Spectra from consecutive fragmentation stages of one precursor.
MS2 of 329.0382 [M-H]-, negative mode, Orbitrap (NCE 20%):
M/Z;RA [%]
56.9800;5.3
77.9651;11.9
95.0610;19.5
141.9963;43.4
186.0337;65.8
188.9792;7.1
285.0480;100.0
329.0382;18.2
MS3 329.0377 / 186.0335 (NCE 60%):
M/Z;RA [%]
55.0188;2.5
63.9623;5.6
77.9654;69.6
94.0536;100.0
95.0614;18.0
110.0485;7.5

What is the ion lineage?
C11H13N4O4S2-, minus C5H5NO2S gives C6H8N3O2S-
Proposed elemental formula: C11H14N4O4S2
Translate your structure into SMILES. Cc1n[nH]c(C)c1S(=O)(=O)NCCc1nc(C(=O)O)cs1
